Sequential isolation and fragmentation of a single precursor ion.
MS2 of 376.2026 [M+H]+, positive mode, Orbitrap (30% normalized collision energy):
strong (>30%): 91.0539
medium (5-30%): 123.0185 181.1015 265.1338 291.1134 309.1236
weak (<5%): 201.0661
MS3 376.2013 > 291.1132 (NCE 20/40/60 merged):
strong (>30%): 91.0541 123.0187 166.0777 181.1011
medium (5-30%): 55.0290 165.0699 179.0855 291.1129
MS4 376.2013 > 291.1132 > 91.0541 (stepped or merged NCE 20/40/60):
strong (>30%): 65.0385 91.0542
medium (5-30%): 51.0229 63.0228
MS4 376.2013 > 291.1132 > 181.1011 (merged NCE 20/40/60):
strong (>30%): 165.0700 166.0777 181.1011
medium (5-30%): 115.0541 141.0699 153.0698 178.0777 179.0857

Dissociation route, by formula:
C23H26N3O2+ -(C5H11N)-> C18H15N2O2+ -(C11H8N2O2)-> C7H7+
Candidate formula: C23H25N3O2
In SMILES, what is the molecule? O=C(NC1CCCC1)c1cn(Cc2ccccc2)nc1OCc1ccccc1
